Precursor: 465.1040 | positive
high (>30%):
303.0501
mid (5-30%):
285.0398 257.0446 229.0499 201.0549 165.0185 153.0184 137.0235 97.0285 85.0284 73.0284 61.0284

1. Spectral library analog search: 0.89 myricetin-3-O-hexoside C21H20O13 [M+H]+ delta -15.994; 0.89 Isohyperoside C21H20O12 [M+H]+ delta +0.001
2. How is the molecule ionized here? [M+H]+
3. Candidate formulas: C14H17F5N4O8 (+0.1 ppm), C20H24ClF3N2OS2 (-0.7 ppm), C21H20O12 (+2.7 ppm); 203 CHNOPSFCl formulas within 5 ppm
4. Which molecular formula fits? C21H20O12
5. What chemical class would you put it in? Phenylpropanoids and polyketides > Flavonoids > Flavonoid glycosides
6. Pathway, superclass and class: Shikimates and Phenylpropanoids; Flavonoids
7. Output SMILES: O=c1c(OC2OC(CO)C(O)C(O)C2O)c(-c2ccc(O)c(O)c2)oc2cc(O)cc(O)c12
8. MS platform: Orbitrap ID-X
9. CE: NCE 60
